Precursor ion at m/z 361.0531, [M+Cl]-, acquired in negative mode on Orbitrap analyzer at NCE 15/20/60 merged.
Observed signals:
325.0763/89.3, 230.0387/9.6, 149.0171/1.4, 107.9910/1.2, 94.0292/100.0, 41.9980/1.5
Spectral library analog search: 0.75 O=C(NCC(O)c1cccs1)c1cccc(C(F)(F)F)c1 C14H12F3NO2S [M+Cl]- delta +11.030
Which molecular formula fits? C16H14N4O2S
Peak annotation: 325.0763 C16H13N4O2S-, 230.0387 C11H8N3OS-, 94.0292 C5H4NO-
Top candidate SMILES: c1cncc(OC2CN(C(=O)c3cc(-c4cccs4)[nH]n3)C2)c1
